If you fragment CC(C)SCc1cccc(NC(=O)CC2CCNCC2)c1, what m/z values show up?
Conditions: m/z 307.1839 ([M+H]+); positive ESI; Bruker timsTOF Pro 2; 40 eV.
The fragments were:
s, above 30% of base peak: m/z 82.066
m, 5-30%: m/z 80.050 / 83.050 / 126.092
w, below 5%: m/z 98.097 / 106.066 / 108.081 / 182.101
